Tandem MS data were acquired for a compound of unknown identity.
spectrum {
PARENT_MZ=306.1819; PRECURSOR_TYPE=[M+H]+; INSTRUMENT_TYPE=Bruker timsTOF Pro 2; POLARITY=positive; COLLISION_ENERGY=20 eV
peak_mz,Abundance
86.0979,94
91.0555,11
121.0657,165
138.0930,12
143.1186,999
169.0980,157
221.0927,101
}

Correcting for [M+H]+, the parent compound comes out at 306.1819 - 1.0073 = 305.1746 Da.
Formula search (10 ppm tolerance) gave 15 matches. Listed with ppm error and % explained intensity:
C9H23N9OS 0.0 ppm, 100%
C13H24FN3O4 -1.5 ppm, 100%
C16H23N3O3 +2.2 ppm, 100%
C10H24N7O2P +5.6 ppm, 100%
Parsimony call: C16H23N3O3 (+2.2 ppm, RDBE 7) beats C9H23N9OS, which covers the fragments equally but needs more heteroatom kinds.
My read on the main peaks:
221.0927 C11H13N2O3+, loss of piperidine (C5H11N)
169.0980 C8H13N2O2+, loss of C8H11NO
143.1186 C7H15N2O+, loss of C9H9NO2
121.0657 C8H9O+, loss of C8H15N3O2
86.0979 C5H12N+, loss of C11H12N2O3
It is 3-[(2-methoxyphenyl)methyl]-1-[2-oxo-2-(piperidin-1-yl)ethyl]urea, C16H23N3O3; SMILES string COc1ccccc1CNC(=O)NCC(=O)N1CCCCC1.
